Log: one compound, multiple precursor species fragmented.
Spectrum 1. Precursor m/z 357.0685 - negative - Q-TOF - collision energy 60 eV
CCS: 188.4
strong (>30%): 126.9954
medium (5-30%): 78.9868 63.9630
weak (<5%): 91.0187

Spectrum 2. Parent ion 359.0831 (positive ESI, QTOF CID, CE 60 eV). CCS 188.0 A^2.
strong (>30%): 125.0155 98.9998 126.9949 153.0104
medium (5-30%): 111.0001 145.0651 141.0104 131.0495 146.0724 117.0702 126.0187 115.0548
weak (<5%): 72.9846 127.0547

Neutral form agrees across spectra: 358.0758 from 357.0685 as [M-H]-; 358.0758 from 359.0831 as [M+H]+.
- MolecularFormula: C15H19ClN2O4S
- Which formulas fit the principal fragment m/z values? from the [M-H]- precursor, 126.9954 C6H4ClO-, 78.9868 CH3O2S-, 63.9630 O2S-
- Propose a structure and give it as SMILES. O=C(NC1CCS(=O)(=O)C1)N1CCC(Oc2ccc(Cl)cc2)C1
- Record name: 3-(4-chlorophenoxy)-N-(1,1-dioxo-1lambda6-thiolan-3-yl)pyrrolidine-1-carboxamide
